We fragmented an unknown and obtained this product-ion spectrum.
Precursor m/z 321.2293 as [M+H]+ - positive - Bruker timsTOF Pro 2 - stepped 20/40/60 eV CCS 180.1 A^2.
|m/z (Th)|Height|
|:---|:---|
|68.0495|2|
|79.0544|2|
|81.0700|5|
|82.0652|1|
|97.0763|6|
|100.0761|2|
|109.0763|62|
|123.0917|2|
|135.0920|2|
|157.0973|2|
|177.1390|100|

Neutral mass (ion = [M+H]+): 321.2293 - 1.0073 = 320.2220 Da.
Accurate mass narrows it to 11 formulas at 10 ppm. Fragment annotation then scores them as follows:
C10H28N10S +0.3 ppm, 43%
C14H29FN4O3 -1.1 ppm, 9%
C17H28N4O2 +2.5 ppm, 100%
C10H25FN10O +7.3 ppm, 98%
C12H26F2N8 -8.8 ppm, 43%
Tied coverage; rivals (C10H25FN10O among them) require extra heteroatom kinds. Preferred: C17H28N4O2, +2.5 ppm, RDBE 6.
With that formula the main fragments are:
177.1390 C11H17N2+, loss of C6H12N2O2
109.0763 C6H9N2+, loss of C11H20N2O2
97.0763 C5H9N2+, loss of C12H20N2O2
81.0700 C6H9+, loss of C11H20N4O2
Fragment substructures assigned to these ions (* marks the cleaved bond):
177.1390 *Cc1cn(C)nc1C1CCCCC1
97.0763 *Cc1cn(C)nc1*
81.0700 *C1CCCCC1
Spectrum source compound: C1C(OC)CC(C(N)=O)N1Cc1cn(C)nc1C1CCCCC1, C17H28N4O2.
